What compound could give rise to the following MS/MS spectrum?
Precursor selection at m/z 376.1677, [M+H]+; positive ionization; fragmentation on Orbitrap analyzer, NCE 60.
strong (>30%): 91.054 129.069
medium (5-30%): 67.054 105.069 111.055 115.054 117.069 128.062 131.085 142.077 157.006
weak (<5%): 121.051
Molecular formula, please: C19H25N3O3S. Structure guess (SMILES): c1ccccc1C1(CNc2ccc(S(=O)(=O)N(C)C)cn2)CCOCC1.
